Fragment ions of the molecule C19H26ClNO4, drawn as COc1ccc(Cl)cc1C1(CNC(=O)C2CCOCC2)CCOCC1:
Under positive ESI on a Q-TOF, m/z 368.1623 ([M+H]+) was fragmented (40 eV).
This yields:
<Mz>67.054 85.065 97.065 155.026 186.104 193.042 221.073</Mz>
<intensity>29 100 22 63 50 24 42</intensity>
<annotation>"C5H7+" "C5H9O+" "C6H9O+" "C8H8ClO+" "" "C11H10ClO+" "C13H14ClO+"</annotation>
